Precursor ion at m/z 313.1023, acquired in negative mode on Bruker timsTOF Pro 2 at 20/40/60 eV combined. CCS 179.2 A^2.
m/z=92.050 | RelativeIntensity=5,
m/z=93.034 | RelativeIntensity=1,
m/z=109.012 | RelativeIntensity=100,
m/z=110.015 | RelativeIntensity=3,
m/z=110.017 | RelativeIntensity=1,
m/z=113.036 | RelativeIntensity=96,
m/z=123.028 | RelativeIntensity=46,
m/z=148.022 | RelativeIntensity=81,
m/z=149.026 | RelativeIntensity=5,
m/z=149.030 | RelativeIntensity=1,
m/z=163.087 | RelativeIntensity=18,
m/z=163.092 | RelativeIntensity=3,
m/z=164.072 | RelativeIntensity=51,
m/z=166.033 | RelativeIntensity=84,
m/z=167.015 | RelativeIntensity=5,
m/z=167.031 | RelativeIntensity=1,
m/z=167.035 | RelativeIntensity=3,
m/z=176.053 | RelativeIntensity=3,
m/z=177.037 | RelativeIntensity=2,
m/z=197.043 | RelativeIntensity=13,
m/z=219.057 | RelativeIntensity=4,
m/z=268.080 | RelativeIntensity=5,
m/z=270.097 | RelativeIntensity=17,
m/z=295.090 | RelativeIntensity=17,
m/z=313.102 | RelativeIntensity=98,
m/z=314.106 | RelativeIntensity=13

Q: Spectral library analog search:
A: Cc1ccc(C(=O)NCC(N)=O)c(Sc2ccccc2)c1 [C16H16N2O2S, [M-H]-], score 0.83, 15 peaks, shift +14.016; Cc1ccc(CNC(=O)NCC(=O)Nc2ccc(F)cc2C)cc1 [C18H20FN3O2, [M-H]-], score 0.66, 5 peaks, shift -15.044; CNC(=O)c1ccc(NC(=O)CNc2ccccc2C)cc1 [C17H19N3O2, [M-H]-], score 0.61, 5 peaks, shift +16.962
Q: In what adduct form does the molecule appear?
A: [M-H]-
Q: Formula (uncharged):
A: C17H18N2O2S
Q: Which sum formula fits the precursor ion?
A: C17H17N2O2S-
Q: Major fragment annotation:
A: 295.090 C17H15N2OS-; 270.097 C16H16NOS-; 166.033 C8H8NOS-; 163.087 C9H11N2O-; 148.022 C8H6NS-; 123.028 C7H7S-; 113.036 C4H5N2O2-; 109.012 C6H5S-
Q: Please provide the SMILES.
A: Cc1ccc(C(=O)NC(C)C(N)=O)c(Sc2ccccc2)c1
Q: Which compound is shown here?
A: (2S)-2-{[4-methyl-2-(phenylsulfanyl)phenyl]formamido}propanamide
